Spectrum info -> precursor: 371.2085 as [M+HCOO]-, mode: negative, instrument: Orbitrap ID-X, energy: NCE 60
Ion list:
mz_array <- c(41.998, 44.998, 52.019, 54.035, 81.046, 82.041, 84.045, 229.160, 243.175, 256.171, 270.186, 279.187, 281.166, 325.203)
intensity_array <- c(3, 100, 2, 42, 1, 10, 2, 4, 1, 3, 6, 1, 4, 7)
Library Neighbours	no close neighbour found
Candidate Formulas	C15H31FO6 (-0.5 ppm), C11H30N6O3S (+0.9 ppm), C19H26N4O (-1.1 ppm); 11 CHNOPSFCl formulas within 5 ppm
Formula	C19H26N4O
Precursor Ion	C20H27N4O3-
Fragments	325.203 C19H25N4O-; 229.160 C16H21O-; 82.041 C3H4N3-
Diagnostic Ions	41.998 = cyanate
Smiles	Cn1nncc1CNC(=O)c1ccc2c(c1)C(C)(C)CCC2(C)C
